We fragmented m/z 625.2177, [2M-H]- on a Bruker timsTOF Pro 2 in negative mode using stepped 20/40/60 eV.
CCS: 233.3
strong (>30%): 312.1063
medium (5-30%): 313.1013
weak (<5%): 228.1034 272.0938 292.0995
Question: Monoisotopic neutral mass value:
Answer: 313.1126
Question: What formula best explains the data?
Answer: C15H17F2NO4
Question: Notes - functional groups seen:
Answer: carboxylic acid; amide; methoxy; benzene ring
Question: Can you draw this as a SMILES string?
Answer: COc1cc(C(=O)O)ccc1CCNC(=O)C1C(C)C1(F)F
